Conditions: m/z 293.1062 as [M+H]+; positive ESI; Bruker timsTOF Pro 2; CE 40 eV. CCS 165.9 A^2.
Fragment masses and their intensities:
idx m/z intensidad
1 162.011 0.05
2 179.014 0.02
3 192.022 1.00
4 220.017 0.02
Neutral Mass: 292.0979
Precursor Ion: C15H18ClN2O2+
Fragments: 192.022 C10H7ClNO+, 162.011 C9H5ClN+
Formula: C15H17ClN2O2
Rdbe: 8
Groups: amide; benzene ring; pyridine; aryl chloride
Smiles: CC(C)(C)NC(=O)COc1ccc(Cl)c2cccnc12
Name: N-tert-butyl-2-[(5-chloroquinolin-8-yl)oxy]acetamide
